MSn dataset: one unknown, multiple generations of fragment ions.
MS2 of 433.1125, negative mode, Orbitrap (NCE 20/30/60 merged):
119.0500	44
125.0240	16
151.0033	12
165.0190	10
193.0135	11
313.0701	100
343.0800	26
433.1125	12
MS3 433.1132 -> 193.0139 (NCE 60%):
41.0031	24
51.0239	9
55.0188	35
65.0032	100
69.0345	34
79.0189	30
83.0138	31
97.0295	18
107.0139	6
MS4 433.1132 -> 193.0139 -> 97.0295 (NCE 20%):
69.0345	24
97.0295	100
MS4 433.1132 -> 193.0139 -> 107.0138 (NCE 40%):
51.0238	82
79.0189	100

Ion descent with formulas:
C21H21O10- -(C12H16O5)-> C9H5O5- -(C4O3)-> C5H5O2-
C21H21O10- -(C12H16O5)-> C9H5O5- -(C3H2O3)-> C6H3O2-
1. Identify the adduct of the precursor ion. [M-H]-
2. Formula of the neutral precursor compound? C21H22O10
3. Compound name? Naringenin-6-C-glucoside
4. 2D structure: O=C1CC(c2ccc(O)cc2)Oc2cc(O)c(C3OC(CO)C(O)C(O)C3O)c(O)c21
